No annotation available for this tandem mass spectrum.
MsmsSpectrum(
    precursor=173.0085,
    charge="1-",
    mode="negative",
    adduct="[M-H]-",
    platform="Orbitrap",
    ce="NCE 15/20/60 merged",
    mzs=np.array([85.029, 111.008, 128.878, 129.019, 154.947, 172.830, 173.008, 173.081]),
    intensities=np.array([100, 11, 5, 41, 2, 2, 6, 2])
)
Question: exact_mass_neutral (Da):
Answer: 174.0164
Question: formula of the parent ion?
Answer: C6H5O6-
Question: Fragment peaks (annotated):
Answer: 129.019 C5H5O4-, 111.008 C5H3O3-, 85.029 C4H5O2-
Question: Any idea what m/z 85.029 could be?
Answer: C4H5O2-
Question: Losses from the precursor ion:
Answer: CO2 (carbon dioxide) to 129.019
Question: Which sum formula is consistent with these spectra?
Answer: C6H6O6
Question: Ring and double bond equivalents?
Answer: 4
Question: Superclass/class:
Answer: Organic acids and derivatives > Carboxylic acids and derivatives > Tricarboxylic acids and derivatives
Question: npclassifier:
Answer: Fatty acids > Fatty Acids and Conjugates > Dicarboxylic acids
Question: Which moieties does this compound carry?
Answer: carboxylic acid
Question: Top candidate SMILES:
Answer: O=C(O)C=C(CC(=O)O)C(=O)O
Question: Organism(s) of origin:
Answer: Oryza sativa, Homo sapiens, Aconitum japonicum and 1 more
